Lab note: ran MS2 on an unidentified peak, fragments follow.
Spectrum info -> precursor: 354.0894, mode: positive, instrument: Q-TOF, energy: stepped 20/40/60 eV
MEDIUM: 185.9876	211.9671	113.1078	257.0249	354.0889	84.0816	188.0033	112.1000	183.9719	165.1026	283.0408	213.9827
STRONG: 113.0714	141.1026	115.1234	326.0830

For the [M+H]+ case the neutral comes to 354.0894 - 1.0073 = 353.0821 Da.
Filtering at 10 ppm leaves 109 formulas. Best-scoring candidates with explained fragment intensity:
C13H15F4N3O2S 0.0 ppm, 100%
C12H16N7O2PS -0.7 ppm, 97%
C9H14F2N7O4P +2.3 ppm, 100%
C15H17Cl2N5O +3.1 ppm, 100%
C14H17ClN5O2P +3.6 ppm, 100%
Fragment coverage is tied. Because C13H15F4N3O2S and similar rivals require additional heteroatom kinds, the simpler C15H17Cl2N5O is chosen (+3.1 ppm; RDBE 9).
Annotated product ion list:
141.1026 C7H13N2O+, loss of C8H5Cl2N3
115.1234 C6H15N2+, loss of C9H3Cl2N3O
113.1078 C6H13N2+, loss of C9H5Cl2N3O
113.0714 C5H9N2O+, loss of C10H9Cl2N3
112.1000 C6H12N2+, loss of C9H6Cl2N3O
84.0816 C5H10N+, loss of C10H8Cl2N4O
Each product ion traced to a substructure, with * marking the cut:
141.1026 *C(=O)N1CCCN(C)CC1
115.1234 *N1CCCN(C)CC1
113.1078 *N1CCCN(C)CC1
112.1000 *N1CCCN(C)CC1
The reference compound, CN1CCCN(C(=O)c2cnnn2-c2c(Cl)cccc2Cl)CC1, has the formula C15H17Cl2N5O.
